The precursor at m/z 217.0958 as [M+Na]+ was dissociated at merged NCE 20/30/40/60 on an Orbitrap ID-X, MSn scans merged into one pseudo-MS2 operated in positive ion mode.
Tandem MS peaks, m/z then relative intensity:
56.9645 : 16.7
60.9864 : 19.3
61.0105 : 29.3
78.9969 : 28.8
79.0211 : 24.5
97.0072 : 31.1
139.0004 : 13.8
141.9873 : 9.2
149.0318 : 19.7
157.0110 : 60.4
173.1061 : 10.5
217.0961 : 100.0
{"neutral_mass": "194.1055", "precursor_ion": "C10H14N2NaO2+", "fragments": "173.1061 C9H14N2Na+", "neutral_losses": "CO2 (carbon dioxide) to 173.1061", "formula": "C10H14N2O2", "rdbe": "5", "groups": "carboxylic acid; pyrazole", "smiles": "Cc1cc(C(=O)O)nn1C(C)C1CC1"}
